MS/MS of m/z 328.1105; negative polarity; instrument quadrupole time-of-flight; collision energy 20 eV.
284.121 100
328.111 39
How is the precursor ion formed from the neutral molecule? [M-H]-
Determine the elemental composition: C17H16FN3O3
Fragment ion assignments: 284.121 C16H15FN3O-
Does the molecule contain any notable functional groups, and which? carboxylic acid; amide; aniline nitrogen; benzene ring; pyridine; piperazine; aryl fluoride
Write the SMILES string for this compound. O=C(O)c1ccc(C(=O)N2CCN(c3cccc(F)c3)CC2)cn1
